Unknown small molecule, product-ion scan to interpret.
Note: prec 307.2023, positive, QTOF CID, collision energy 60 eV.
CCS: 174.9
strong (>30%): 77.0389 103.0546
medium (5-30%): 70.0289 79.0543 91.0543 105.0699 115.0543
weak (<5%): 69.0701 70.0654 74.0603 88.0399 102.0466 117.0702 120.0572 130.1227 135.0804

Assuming [M+H]+, what neutral mass results? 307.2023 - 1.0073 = 306.1950 Da.
The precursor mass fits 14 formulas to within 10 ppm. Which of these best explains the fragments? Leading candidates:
C17H26N2O3 +2.2 ppm, 100%
C11H27N6O2P +5.6 ppm, 16%
C15H23FN6 -5.9 ppm, 90%
m/z 88.0399 unexplained by C15H23FN6; explained by C17H26N2O3 as C3H6NO2+.
Fragment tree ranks C17H26N2O3 first (+2.2 ppm, RDBE 6).
So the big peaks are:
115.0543 C9H7+, loss of C8H20N2O3
105.0699 C8H9+, loss of C9H18N2O3
103.0546 C8H7+, loss of C9H20N2O3
91.0543 C7H7+, loss of C10H20N2O3; benzyl/tropylium
79.0543 C6H7+, loss of C11H20N2O3
77.0389 C6H5+, loss of C11H22N2O3; phenyl
70.0289 C3H4NO+, loss of C14H23NO2
Fragment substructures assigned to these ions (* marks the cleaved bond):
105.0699 *CC(*)c1ccccc1
103.0546 *CC(*)c1ccccc1
91.0543 *C(*)c1ccccc1
79.0543 *c1ccccc1
The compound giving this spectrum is 2-ethyl-N-(2-methoxy-1-phenylethyl)-2-methylmorpholine-4-carboxamide, C17H26N2O3, SMILES N(C(=O)N1CCOC(C)(CC)C1)C(COC)c1ccccc1.
